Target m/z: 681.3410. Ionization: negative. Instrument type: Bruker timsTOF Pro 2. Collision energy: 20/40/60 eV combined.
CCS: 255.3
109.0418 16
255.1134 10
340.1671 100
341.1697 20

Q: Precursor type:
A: [2M-H]-
Q: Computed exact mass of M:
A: 341.1739
Q: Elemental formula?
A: C19H23N3O3
Q: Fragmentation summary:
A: 340.1671 C19H22N3O3-; 109.0418 C5H5N2O-
Q: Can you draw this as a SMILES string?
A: Cc1ccc(CC(=O)N2CCCC(c3noc(C4CC4)n3)C2)cc1O
